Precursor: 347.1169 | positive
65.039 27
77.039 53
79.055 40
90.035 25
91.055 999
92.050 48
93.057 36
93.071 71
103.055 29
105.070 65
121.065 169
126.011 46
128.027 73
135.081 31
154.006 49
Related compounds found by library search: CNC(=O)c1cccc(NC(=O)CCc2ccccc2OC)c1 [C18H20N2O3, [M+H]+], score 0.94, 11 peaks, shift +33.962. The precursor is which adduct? [M+H]+. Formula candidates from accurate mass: C24H14N2O (-2.9 ppm), C12H21ClF2N2O5 (-3.1 ppm), C18H19ClN2O3 (+3.5 ppm), C14H15FN8S (-8.1 ppm), C11H24ClFN4OS2 (+9.3 ppm); 91 CHNOPSFCl formulas within 10 ppm. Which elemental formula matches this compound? C18H19ClN2O3. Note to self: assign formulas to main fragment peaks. 128.027 C6H7ClN+, 121.065 C8H9O+, 91.055 C7H7+. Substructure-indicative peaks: 91.055 = benzyl/tropylium, 77.039 = phenyl. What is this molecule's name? 4-chloro-3-[3-(2-methoxyphenyl)propanamido]-N-methylbenzamide. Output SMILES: CNC(=O)c1ccc(Cl)c(NC(=O)CCc2ccccc2OC)c1. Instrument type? Bruker timsTOF Pro 2. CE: 60 eV. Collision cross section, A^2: 184.5.
